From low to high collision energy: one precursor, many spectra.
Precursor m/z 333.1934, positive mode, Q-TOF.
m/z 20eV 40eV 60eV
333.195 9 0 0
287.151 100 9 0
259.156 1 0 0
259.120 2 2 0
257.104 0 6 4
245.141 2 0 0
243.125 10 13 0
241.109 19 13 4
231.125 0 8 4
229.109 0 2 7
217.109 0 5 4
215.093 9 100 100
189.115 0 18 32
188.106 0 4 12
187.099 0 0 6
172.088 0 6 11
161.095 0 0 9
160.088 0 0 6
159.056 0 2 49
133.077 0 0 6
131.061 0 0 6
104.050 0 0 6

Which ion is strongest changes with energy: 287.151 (C15H19N4O2+) at the low end, 215.093 (C11H11N4O+) at the high end.
ADDUCT	[M+H]+
FRAGMENTS	287.151 C15H19N4O2+; 243.125 C13H15N4O+; 241.109 C13H13N4O+; 215.093 C11H11N4O+; 189.115 C10H13N4+; 188.106 C12H14NO+; 172.088 C10H10N3+
FORMULA	C17H24N4O3
SMILES	CCOC(CC(=O)Nc1cccc(-c2nnc(C)n2C)c1)OCC
NAME	N-[3-(4,5-dimethyl-4H-1,2,4-triazol-3-yl)phenyl]-3,3-diethoxypropanamide
